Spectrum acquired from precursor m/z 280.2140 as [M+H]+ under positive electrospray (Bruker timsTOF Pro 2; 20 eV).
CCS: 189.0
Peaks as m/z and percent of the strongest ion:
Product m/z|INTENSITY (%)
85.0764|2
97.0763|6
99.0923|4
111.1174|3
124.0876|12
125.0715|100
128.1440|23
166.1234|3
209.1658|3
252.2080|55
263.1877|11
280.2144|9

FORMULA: C14H25N5O
GROUPS: amide, primary amine
SMILES: NCCCn1cc(C(=O)NCCC2CCCCC2)nn1
